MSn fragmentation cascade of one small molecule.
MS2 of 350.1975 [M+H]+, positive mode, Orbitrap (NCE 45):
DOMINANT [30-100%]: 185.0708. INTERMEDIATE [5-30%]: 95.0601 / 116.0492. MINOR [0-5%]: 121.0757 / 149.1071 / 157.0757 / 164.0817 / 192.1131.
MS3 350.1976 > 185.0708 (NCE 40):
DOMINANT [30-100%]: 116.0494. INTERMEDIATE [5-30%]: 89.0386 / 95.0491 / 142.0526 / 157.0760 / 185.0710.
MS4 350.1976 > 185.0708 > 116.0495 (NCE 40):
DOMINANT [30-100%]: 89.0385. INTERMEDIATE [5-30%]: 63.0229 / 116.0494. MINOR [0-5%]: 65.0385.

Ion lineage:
C20H24N5O+ -(C9H15N3)-> C11H9N2O+ -(C3H3NO)-> C8H6N+
What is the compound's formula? C20H23N5O
Propose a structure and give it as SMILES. n1(C)nc(-c2ccccc2)cc1C(=O)N1CCC(c2ccnn2C)CC1
